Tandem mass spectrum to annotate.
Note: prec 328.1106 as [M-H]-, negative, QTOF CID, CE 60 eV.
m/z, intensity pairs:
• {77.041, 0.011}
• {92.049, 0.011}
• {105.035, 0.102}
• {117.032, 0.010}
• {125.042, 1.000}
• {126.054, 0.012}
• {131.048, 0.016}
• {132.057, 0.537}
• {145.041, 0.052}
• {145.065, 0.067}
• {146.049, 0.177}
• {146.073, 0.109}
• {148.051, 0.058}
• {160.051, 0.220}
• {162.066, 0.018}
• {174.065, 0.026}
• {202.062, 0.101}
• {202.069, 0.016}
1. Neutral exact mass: 329.1176
2. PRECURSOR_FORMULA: C17H15FN3O3-
3. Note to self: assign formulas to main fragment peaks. 202.062 C10H8N3O2-, 160.051 C8H6N3O-, 148.051 C7H6N3O-, 146.049 C8H6N2O-, 145.041 C8H5N2O-, 132.057 C7H6N3-, 125.042 C7H6FO-, 105.035 C7H5O-
4. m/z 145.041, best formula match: C8H5N2O-
5. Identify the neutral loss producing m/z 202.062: C7H7FO
6. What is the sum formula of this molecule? C17H16FN3O3
7. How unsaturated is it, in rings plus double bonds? 11
8. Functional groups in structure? amide, lactam, benzene ring, pyridine, aryl fluoride
9. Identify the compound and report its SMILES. Cc1ccc(F)c(OCC(=O)N2CC(=O)Nc3c(C)ccnc32)c1
